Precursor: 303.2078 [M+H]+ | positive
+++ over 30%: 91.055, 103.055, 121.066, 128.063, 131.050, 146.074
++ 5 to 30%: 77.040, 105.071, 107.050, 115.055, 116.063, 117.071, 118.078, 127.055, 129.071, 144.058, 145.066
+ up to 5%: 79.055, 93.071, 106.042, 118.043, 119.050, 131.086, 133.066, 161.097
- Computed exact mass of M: 302.1994
- Formulas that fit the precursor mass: C17H31ClO2 (-2.4 ppm), C18H26N2O2 (+3.6 ppm), C23H26 (-9.7 ppm); 13 CHNOPSFCl formulas within 10 ppm
- MolecularFormula: C18H26N2O2
- Peak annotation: 131.050 C9H7O+, 121.066 C8H9O+, 91.055 C7H7+
- Report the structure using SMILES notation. COc1ccc(C(NC(=O)N(C(C)C)C2CC2)C2CC2)cc1
- MS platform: Bruker timsTOF Pro 2
- CE: 60 eV
- CCS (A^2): 250.1
